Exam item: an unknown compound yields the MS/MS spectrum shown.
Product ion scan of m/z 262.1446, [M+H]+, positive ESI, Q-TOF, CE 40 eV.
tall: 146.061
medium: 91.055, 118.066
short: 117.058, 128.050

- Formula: C15H19NO3
- Annotation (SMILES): CC(C)OCC(O)COc1cnc2ccccc2c1
